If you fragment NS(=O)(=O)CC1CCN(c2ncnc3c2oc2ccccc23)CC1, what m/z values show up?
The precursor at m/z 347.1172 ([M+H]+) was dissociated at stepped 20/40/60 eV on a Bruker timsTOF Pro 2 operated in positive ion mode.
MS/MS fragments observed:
     Mass         I       ion
 347.1182     100.0 C16H19N4O3S+
 198.0676      27.6 C11H8N3O+
 238.0984      17.6 C14H12N3O+
 266.1300       7.8 C16H16N3O+
 170.0486       7.4 C10H6N2O+
 212.0831       6.4 C12H10N3O+
 211.0801       5.8
 184.0649       5.0
 224.0834       4.8 C13H10N3O+
 225.0916       4.0
 213.0897       3.9
 185.0668       3.6
Collision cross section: 182.6
